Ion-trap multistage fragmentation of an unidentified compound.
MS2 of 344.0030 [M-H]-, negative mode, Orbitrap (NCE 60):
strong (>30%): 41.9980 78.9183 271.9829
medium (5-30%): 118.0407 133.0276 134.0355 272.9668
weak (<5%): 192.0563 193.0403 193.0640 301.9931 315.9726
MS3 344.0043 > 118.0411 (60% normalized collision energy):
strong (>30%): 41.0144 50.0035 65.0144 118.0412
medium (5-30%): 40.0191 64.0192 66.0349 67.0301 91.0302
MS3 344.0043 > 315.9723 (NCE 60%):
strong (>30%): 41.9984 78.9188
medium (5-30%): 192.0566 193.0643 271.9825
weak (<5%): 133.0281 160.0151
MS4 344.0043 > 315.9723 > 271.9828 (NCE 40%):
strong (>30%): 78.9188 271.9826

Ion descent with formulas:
C15H11BrN3O2- -(C9H7BrO2)-> C6H4N3-
C15H11BrN3O2- -(C2H4)-> C13H7BrN3O2- -(CO2)-> C12H7BrN3-
1. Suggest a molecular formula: C15H12BrN3O2
2. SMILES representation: O=C1CCN(C(=O)c2ccc(Br)cc2)c2cnccc2N1
